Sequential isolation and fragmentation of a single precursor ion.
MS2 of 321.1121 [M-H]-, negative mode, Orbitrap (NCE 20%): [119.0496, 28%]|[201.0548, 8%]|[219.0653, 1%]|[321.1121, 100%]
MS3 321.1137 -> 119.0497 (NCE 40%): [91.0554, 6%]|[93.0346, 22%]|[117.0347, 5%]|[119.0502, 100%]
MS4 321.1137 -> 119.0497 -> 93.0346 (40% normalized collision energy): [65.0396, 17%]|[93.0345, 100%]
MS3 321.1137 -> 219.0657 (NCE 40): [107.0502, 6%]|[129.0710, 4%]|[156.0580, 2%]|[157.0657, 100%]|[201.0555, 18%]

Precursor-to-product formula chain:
C20H17O4- -(C12H10O3)-> C8H7O- -(C2H2)-> C6H5O-
formula	C20H18O4
class	Phenylpropanoids and polyketides > Linear 1,3-diarylpropanoids
np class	Shikimates and Phenylpropanoids; Flavonoids
smiles	CC1(C)C=Cc2c(ccc(C(=O)C=Cc3ccc(O)cc3)c2O)O1
name	Isobavachromene
reported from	Dorstenia poinsettifolia, Dorstenia barteri, Dorstenia mannii, Ulex parviflorus, among others
